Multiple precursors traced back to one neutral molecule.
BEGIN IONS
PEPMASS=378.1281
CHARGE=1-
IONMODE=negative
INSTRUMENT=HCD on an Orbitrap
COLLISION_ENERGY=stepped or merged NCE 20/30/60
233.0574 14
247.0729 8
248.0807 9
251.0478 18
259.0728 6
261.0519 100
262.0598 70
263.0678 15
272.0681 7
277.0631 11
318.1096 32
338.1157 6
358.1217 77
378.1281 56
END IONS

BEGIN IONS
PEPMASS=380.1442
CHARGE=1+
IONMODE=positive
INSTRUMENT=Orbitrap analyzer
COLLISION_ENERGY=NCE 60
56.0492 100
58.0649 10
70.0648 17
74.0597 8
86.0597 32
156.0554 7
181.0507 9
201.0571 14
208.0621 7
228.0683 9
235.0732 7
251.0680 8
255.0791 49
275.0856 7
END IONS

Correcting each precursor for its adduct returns 379.1354 from 378.1281 as [M-H]-; 379.1369 from 380.1442 as [M+H]+.
formula: C16H16F3N7O
fragments: from the [M-H]- precursor, 358.1217 C16H14F2N7O-; 318.1096 C16H12N7O-; 263.0678 C13H7N6O-; 251.0478 C12H4FN6-; 233.0574 C12H5N6-
smiles: N#Cc1cnc(Nc2cc(NCC3CNCCO3)c(C(F)(F)F)cn2)cn1
